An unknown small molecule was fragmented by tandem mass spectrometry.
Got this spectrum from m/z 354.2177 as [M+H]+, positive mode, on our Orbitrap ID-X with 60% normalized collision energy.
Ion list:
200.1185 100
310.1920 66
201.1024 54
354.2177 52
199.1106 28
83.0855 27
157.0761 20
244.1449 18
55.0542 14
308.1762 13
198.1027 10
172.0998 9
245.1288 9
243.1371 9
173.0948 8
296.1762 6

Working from [M+H]+: M = 354.2177 - 1.0073 = 353.2104 Da.
Mass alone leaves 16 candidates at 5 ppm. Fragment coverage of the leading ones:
C21H27N3O2 +0.3 ppm, 100%
C11H25F2N9O2 +1.4 ppm, 86%
C14H24FN9O +4.6 ppm, 95%
C21H27N3O2 (+0.3 ppm, RDBE 10) gives the best fit to the product ions.
Subformula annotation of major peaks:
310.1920 C19H24N3O+, loss of C2H4O
244.1449 C14H18N3O+, loss of C7H10O
201.1024 C12H13N2O+, loss of C9H15NO
200.1185 C12H14N3+, loss of C9H14O2
157.0761 C10H9N2+, loss of C11H19NO2
83.0855 C6H11+, loss of C15H17N3O2
55.0542 C4H7+, loss of C17H21N3O2
Fragmentation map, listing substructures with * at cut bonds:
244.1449 *Nc1ccc2nc(N3CCOCC3)cc(C)c2c1
157.0761 *Nc1ccc2nc(*)cc(C)c2c1
83.0855 *C1CCCCC1
With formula C21H27N3O2, the structure that explains the spectrum is Cc1cc(N2CCOCC2)nc2ccc(NC(=O)C3CCCCC3)cc12.
Class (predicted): Organoheterocyclic compounds > Quinolines and derivatives > Aminoquinolines and derivatives
